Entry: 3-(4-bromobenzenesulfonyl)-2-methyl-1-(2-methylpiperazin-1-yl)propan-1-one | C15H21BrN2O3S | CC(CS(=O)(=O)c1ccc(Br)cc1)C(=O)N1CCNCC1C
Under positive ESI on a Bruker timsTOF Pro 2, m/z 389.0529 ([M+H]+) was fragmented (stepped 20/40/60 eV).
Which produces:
>30%: [202.9168 [C6H4BrOS+] 389.0532 [C15H22BrN2O3S+]]
5-30%: [101.1075 [C5H13N2+] 112.0759 [C6H10NO+] 174.9216 [C5H4BrS+]]
<5%: [96.0031 [C5H4S+] 154.9498 [C6H4Br+]]
